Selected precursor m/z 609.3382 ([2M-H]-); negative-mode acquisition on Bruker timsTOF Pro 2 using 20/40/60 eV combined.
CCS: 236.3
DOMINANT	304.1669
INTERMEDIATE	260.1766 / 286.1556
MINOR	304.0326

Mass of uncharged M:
305.1739
Molecular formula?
C16H23N3O3
State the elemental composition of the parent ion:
C32H45N6O6-
List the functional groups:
carboxylic acid; amide; piperidine; pyrazole
Candidate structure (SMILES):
C1CCN(C(=O)c2n[nH]c3c2CCCC3)CC1CCC(=O)O
